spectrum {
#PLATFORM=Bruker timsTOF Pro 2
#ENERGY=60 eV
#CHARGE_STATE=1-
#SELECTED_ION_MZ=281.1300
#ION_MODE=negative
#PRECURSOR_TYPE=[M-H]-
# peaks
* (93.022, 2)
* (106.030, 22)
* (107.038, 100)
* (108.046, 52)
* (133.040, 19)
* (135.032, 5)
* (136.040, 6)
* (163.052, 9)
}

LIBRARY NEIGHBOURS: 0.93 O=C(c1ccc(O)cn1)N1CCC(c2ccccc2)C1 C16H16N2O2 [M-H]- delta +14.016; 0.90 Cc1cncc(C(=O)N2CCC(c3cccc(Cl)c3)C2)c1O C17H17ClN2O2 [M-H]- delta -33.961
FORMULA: C17H18N2O2
PRECURSOR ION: C17H17N2O2-
FRAGMENTS: 108.046 C6H6NO-; 107.038 C6H5NO-; 106.030 C6H4NO-
SMILES: Cc1cc(=O)[nH]cc1C(=O)N1CCCC1c1ccccc1
